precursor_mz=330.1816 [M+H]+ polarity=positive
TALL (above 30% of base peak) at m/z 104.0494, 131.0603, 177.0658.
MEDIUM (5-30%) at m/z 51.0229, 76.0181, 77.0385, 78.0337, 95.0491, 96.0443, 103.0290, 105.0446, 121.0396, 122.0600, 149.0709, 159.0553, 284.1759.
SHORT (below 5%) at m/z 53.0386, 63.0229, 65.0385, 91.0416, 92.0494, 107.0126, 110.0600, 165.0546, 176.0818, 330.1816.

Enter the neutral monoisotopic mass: 329.1739. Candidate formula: C18H23N3O3. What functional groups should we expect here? carboxylic acid; amide; pyridine; piperidine; imidazole. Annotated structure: Cc1cccc2nc(C(=O)N3CCCC(C(C)(C)C(=O)O)C3)cn12. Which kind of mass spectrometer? Orbitrap ID-X, MSn scans merged into one pseudo-MS2. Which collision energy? stepped or merged NCE 20/40/45/60.
